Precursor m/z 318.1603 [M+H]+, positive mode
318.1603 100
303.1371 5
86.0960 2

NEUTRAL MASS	317.1528
FORMULA	C20H19N3O
FRAGMENTS	303.1371 C19H17N3O+
CLASS	Pyrroles / Substituted pyrroles
NAME	Obatoclax
SMILES	COc1cc(=C2C=c3ccccc3=N2)[nH]c1=Cc1[nH]c(C)cc1C
INSTRUMENT	Orbitrap ID-X
COLLISION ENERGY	20% (normalized)
